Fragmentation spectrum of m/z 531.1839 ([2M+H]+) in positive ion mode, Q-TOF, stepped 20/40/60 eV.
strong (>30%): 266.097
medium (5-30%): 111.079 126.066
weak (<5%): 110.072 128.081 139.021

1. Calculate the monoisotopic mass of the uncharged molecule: 265.0885
2. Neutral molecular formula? C12H15N3O2S
3. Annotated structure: Cc1ccc(S(=O)(=O)Cc2nnc(C)n2C)cc1
4. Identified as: 3,4-dimethyl-5-[(4-methylbenzenesulfonyl)methyl]-4H-1,2,4-triazole
